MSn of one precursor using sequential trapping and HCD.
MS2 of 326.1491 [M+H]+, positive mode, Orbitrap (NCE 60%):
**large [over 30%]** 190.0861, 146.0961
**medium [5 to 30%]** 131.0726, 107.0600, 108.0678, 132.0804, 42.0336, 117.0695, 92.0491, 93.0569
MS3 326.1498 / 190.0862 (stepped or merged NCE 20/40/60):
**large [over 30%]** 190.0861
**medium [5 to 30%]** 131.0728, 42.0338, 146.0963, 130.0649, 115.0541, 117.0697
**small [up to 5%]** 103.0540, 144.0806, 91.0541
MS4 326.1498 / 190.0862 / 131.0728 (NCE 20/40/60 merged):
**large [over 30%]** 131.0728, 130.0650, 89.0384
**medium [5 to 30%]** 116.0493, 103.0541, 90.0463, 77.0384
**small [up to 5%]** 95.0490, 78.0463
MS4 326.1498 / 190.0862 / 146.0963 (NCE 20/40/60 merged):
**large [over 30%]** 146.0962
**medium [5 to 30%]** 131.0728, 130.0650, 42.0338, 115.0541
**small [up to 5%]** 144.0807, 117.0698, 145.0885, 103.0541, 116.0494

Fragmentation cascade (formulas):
C18H20N3O3+, minus C7H8N2O gives C11H12NO2+, minus C2H3O2 gives C9H9N+
C18H20N3O3+, minus C7H8N2O gives C11H12NO2+, minus CO2 gives C10H12N+
Give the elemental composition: C18H19N3O3
Structure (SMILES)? COC(=O)N1CCc2ccccc2C1C(=O)NCc1ccncc1
